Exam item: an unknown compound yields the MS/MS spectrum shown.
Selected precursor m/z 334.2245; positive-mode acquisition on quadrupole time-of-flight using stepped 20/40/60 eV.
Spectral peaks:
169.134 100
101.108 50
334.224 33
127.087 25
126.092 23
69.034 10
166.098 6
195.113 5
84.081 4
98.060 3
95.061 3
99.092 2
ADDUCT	[M+H]+
NEUTRAL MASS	333.2165
PRECURSOR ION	C17H28N5O2+
FRAGMENTS	169.134 C9H17N2O+, 127.087 C6H11N2O+, 101.108 C5H13N2+
FORMULA	C17H27N5O2
RDBE	7
GROUPS	amide; urea; pyrazole
SMILES	Cn1cc(CCCNC(=O)N2CCCN(C(=O)C3CC3)CC2)cn1
NAME	4-cyclopropanecarbonyl-N-[3-(1-methyl-1H-pyrazol-4-yl)propyl]-1,4-diazepane-1-carboxamide
